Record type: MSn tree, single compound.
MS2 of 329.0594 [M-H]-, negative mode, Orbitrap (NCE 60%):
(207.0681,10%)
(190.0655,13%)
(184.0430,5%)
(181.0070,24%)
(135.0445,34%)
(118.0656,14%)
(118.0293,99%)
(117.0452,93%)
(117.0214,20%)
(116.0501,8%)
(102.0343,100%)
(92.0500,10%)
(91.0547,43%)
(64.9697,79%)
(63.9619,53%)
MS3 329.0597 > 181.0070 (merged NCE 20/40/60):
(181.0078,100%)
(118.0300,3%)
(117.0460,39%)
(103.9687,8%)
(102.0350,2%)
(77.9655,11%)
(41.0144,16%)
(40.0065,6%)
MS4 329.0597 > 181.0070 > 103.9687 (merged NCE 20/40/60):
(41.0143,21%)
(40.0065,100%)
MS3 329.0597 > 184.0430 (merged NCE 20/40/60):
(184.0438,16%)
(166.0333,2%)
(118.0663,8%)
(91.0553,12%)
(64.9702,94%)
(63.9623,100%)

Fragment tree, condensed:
C16H13N2O4S- -(C9H8O2)-> C7H5N2O2S-
C16H13N2O4S- -(C8H3NO2)-> C8H10NO2S-
FORMULA: C16H14N2O4S
SMILES: N#Cc1ccccc1S(=O)(=O)NCCc1cccc(C(=O)O)c1
